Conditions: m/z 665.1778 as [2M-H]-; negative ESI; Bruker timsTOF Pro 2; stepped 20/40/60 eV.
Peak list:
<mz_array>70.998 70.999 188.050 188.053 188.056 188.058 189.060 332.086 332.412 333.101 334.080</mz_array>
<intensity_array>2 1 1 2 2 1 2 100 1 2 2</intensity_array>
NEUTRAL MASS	333.0936
FORMULA	C19H15N3OS
FRAGMENTS	332.086 C19H14N3OS-
SMILES	Cc1nc(Cc2ccccc2)sc1C(=O)Nc1cccc(C#N)c1
